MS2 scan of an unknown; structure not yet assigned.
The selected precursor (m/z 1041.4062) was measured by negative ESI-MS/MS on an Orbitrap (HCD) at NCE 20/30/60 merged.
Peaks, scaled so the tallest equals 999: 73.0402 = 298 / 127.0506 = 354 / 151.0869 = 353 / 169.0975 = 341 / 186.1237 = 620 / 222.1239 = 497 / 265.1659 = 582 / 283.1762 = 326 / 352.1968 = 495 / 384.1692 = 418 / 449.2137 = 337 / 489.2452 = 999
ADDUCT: [M+Cl]-
FORMULA: C43H66N12O12S2
CLASS: Amino acids, peptides, and analogues
SMILES: CCC(C)C1NC(=O)C(Cc2ccc(O)cc2)NC(=O)C(N)CSSCC(C(=O)N2CCCC2C(=O)NC(CC(C)C)C(=O)NCC(N)=O)NC(=O)C(CC(N)=O)NC(=O)C(CCC(N)=O)NC1=O
NAME: oxystin
REPORTED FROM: Oxystelma esculentum
